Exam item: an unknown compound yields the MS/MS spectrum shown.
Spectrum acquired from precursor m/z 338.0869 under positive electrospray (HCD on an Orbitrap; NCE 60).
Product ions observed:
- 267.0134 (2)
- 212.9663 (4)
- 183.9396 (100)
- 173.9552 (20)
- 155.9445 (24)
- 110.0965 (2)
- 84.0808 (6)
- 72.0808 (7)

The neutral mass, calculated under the [M+H]+ assumption, is 338.0869 - 1.0073 = 337.0796 Da.
Elemental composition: C15H20BrN3O, +1.9 ppm, RDBE 7.
My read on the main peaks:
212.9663 C7H6BrN2O+, loss of C8H15N
183.9396 C6H3BrNO+, loss of C9H18N2
155.9445 C5H3BrN+, loss of C10H18N2O
84.0808 C5H10N+, loss of C10H11BrN2O; tetrahydropyridinium (piperidine type)
72.0808 C4H10N+, loss of C11H11BrN2O
Substructure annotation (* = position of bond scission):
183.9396 *C(=O)c1cncc(Br)c1
155.9445 *c1cncc(Br)c1
72.0808 *N1CCCC1
The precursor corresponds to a C15H20BrN3O species with structure c1c(Br)cncc1C(=O)N1CCC(N2CCCC2)CC1.
